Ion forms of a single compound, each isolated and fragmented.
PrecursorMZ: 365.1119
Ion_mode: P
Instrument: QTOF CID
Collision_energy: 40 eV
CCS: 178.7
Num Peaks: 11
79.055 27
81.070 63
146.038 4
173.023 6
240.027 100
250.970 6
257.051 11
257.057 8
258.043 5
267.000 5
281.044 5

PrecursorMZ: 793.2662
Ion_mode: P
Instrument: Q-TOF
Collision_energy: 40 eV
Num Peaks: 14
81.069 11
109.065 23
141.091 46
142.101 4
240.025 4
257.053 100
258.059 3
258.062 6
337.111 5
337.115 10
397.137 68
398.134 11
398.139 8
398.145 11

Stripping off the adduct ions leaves 396.1308 from 365.1119 as [M+H-CH3OH]+, 396.1295 from 793.2662 as [2M+H]+.
- Molecular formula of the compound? C19H19F3N2O4
- Product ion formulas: from the [M+H-CH3OH]+ precursor, 240.027 C11H5F3NO2+, 81.070 C6H9+, 79.055 C6H7+
- Compound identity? methyl 4-{5-[2-(trifluoromethyl)phenyl]-1,2-oxazole-3-amido}cyclohexane-1-carboxylate
- Structure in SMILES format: COC(=O)C1CCC(NC(=O)c2cc(-c3ccccc3C(F)(F)F)on2)CC1
